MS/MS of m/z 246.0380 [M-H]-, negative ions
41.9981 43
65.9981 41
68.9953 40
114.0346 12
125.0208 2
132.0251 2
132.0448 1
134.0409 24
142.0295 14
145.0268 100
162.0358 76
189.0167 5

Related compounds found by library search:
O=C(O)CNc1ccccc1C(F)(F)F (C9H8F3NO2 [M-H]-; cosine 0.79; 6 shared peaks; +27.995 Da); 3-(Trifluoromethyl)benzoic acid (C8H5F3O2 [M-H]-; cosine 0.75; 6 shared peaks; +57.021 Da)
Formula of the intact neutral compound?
C10H8F3NO3
Diagnostic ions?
41.9981 = cyanate
Index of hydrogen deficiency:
6
What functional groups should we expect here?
carboxylic acid; amide; benzene ring; trifluoromethyl
SMILES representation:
O=C(O)CNC(=O)c1ccccc1C(F)(F)F
Instrument:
Orbitrap ID-X
Which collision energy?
NCE 60%
